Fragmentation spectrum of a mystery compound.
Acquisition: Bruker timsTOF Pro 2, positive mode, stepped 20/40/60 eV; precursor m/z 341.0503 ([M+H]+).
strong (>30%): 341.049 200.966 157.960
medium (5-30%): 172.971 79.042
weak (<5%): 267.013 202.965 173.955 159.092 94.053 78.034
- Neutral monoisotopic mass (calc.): 340.0423
- Parent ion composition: C14H18BrN2O3+
- Can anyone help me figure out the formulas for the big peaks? 200.966 C6H6BrN2O+; 157.960 C5H5BrN+; 79.042 C5H5N+
- Looking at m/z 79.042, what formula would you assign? C5H5N+
- Proposed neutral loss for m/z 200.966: C8H12O2
- Which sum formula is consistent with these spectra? C14H17BrN2O3
- rdbe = 7
- Functional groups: ester; amide; methoxy; pyridine; aryl bromide
- Canonical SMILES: COC(=O)CC1(NC(=O)c2ccncc2Br)CCCC1
- Can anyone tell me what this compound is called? methyl 2-[1-(3-bromopyridine-4-amido)cyclopentyl]acetate
